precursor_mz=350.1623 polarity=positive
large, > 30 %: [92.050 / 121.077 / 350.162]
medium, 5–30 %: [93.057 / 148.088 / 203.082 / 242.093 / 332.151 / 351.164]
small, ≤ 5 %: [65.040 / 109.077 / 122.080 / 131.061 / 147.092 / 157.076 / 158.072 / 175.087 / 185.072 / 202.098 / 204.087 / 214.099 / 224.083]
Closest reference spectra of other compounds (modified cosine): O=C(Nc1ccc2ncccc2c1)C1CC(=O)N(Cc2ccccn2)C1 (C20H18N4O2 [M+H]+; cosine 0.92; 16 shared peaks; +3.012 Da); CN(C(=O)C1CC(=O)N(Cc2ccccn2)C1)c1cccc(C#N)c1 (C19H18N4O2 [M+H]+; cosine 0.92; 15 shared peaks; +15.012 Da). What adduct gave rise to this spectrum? [M+H]+. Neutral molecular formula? C19H19N5O2. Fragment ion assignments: 242.093 C13H12N3O2+, 203.082 C11H11N2O2+, 148.088 C8H10N3+, 121.077 C7H9N2+, 92.050 C6H6N+. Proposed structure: Cc1n[nH]c2cc(NC(=O)C3CC(=O)N(Cc4ccccn4)C3)ccc12. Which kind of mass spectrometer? Bruker timsTOF Pro 2. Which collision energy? 20/40/60 eV combined. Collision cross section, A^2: 187.5.
